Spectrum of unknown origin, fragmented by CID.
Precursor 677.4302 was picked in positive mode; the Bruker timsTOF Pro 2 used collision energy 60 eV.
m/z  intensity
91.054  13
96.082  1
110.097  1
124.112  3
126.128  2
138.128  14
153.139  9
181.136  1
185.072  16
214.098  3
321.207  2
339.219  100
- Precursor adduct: [2M+H]+
- Theoretical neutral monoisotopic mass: 338.2107
- Diagnostic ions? 91.054 = benzyl/tropylium
- Which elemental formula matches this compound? C20H26N4O
- Calc. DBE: 10
- Structural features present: amide, tertiary amine, benzene ring, piperidine, pyrrolidine, pyrazole
- Putative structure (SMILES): N1(C)CCCC2(CCN(C(=O)c3ccn(Cc4ccccc4)n3)C2)C1
